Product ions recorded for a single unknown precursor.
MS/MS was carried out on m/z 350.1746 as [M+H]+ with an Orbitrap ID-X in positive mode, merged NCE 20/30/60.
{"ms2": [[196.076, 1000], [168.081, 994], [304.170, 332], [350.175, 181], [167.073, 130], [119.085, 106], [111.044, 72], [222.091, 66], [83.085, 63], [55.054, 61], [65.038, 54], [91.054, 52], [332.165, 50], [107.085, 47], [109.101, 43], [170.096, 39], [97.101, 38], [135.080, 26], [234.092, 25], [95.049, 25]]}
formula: C22H23NO3
smiles: CC12CCC(C(=O)N(c3ccccc3)c3ccccc3)(OC1=O)C2(C)C
